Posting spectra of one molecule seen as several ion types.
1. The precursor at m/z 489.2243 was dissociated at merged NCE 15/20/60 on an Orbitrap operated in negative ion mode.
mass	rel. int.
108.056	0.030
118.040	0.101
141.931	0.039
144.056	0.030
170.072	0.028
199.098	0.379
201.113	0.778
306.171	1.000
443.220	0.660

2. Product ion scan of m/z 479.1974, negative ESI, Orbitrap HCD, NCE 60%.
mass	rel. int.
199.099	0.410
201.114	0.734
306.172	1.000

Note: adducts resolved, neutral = 444.2261 from 489.2243 as [M+HCOO]-, 444.2280 from 479.1974 as [M+Cl]-.
Give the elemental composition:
C25H28N6O2
Major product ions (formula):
from the [M+HCOO]- precursor, 118.040 C6H4N3-
Proposed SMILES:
Cc1noc(C)c1CC(=O)N1CCCC2(C1)Nc1cccnc1N=C2NCc1ccccc1
